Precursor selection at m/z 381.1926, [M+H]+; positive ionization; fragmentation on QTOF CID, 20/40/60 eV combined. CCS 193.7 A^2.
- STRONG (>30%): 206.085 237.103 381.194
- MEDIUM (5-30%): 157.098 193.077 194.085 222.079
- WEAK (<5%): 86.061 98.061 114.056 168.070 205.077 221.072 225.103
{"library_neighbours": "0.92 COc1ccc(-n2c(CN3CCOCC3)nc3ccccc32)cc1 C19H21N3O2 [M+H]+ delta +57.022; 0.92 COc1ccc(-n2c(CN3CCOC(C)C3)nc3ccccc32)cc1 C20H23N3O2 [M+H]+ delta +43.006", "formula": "C21H24N4O3", "smiles": "CNC(=O)C1CN(Cc2nc3ccccc3n2-c2ccc(OC)cc2)CCO1"}
